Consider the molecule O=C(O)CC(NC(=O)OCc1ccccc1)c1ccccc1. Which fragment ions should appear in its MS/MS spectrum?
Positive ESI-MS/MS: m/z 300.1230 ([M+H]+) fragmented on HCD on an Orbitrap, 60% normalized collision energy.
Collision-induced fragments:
(195.066, 34)  (152.047, 100)  (151.039, 31)  (139.075, 46)  (137.023, 34)  (124.052, 53)  (122.036, 41)  (121.028, 17)  (109.065, 30) [C7H9O+]  (96.057, 44)  (95.049, 62)  (94.041, 17)  (91.054, 61) [C7H7+]  (81.070, 18) [C6H9+]  (81.033, 92)  (79.054, 56) [C6H7+]  (53.038, 46)
